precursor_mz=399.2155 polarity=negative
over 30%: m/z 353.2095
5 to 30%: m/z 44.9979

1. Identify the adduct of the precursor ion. [M+HCOO]-
2. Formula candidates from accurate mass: C16H35O6P (+0.5 ppm), C11H28ClFN10 (+0.6 ppm), C19H26N6O (+1.4 ppm), C15H34N2O5S (-4.4 ppm); 17 CHNOPSFCl formulas within 5 ppm
3. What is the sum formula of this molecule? C19H26N6O
4. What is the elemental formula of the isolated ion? C20H27N6O3-
5. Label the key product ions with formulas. 353.2095 C19H25N6O-
6. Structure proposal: O=C(Nc1cccc(Cn2cncn2)c1)N1CCCC(N2CCCC2)C1
7. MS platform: Orbitrap ID-X
8. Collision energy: NCE 20%
